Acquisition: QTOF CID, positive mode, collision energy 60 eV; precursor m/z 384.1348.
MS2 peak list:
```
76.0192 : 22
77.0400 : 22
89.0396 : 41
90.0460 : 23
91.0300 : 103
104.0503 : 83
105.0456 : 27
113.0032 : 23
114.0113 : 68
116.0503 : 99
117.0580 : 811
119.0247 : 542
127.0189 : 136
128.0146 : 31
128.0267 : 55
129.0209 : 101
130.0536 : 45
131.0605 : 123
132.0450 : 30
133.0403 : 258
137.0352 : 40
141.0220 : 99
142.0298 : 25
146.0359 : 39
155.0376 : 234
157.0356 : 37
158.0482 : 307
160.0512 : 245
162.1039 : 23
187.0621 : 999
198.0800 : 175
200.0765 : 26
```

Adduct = [M+H]+
Formula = C18H18ClN7O
Smiles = O=C(Nc1ccc(-n2cccn2)nc1)N1CCN(c2ccncc2Cl)CC1
Name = 4-(3-chloropyridin-4-yl)-N-[6-(1H-pyrazol-1-yl)pyridin-3-yl]piperazine-1-carboxamide
